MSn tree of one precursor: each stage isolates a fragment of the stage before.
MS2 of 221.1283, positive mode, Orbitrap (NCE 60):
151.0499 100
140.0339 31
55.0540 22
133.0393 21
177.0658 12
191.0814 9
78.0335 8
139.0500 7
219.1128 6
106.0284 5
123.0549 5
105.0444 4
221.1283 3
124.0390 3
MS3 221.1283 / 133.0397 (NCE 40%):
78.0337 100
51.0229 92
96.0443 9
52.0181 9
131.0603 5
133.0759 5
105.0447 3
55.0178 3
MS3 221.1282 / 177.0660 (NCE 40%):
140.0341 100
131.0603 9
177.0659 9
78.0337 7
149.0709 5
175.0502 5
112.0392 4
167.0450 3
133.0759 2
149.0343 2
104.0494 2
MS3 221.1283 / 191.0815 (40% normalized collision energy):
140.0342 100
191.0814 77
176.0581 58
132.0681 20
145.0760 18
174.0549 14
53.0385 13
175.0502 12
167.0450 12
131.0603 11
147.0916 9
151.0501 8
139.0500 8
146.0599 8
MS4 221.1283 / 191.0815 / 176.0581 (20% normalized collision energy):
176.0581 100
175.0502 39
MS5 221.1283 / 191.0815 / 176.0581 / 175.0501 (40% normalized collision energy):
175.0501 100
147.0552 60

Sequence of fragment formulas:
C12H17N2O2+, minus C5H12O gives C7H5N2O+
C12H17N2O2+, minus C3H8 gives C9H9N2O2+
C12H17N2O2+, minus C2H6 gives C10H11N2O2+, minus CH3 gives C9H8N2O2+, minus H gives C9H7N2O2+
- Ion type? [M+H]+
- Empirical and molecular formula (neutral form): C12H16N2O2
- Resolved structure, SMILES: CC1CCN(c2ccc(C(=O)O)cn2)CC1
